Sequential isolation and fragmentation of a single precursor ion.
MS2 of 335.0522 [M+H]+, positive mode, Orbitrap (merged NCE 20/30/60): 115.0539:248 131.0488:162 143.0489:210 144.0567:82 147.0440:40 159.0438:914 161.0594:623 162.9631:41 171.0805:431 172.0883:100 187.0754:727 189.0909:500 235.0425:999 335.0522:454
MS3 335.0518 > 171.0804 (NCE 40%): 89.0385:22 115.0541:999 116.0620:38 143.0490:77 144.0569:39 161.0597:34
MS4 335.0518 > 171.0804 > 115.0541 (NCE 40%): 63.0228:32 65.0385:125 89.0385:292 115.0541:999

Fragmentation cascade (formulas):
C15H15N2O3S2+ -(C3H4N2O2S2)-> C12H11O+ -(C3H4O)-> C9H7+
FORMULA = C15H14N2O3S2
SMILES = n1ccsc1NS(=O)(=O)c1ccc(OCC)c2ccccc12
